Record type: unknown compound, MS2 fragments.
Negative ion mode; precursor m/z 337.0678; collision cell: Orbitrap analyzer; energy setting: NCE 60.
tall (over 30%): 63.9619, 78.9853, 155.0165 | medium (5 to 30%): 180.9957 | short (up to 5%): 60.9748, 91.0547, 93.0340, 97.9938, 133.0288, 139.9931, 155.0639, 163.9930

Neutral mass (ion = [M-H]-): 337.0678 + 1.0073 = 338.0751 Da.
Accurate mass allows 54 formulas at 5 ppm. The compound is C15H18N2O3S2 (-2.4 ppm, 8 rings plus double bonds).
Given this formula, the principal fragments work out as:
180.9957 C8H5O3S-, loss of C7H12N2S
155.0165 C7H7O2S-, loss of C8H10N2OS
78.9853 CH3O2S-, loss of C14H14N2OS
63.9619 O2S-, loss of C15H17N2OS
The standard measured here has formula C15H18N2O3S2 and structure CC(C)(C)c1csc(NC(=O)CS(=O)(=O)c2ccccc2)n1.
